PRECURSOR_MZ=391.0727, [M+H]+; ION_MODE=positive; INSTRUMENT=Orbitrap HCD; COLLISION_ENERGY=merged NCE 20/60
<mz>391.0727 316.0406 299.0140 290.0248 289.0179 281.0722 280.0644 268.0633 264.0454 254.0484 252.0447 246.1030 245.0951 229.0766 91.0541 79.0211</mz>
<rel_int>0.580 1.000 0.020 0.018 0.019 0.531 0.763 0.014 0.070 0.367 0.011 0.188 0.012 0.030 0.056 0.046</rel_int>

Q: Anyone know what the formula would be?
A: C18H16Cl2N4O2
Q: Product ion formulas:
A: 316.0406 C16H12Cl2N3+, 280.0644 C16H11ClN3+, 254.0484 C14H9ClN3+
Q: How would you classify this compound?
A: Indoles
Q: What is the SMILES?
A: Nc1ccc(-c2cc(Cl)c(Cl)c3[nH]c4c(c23)CN(C(=O)CO)CC4)cn1
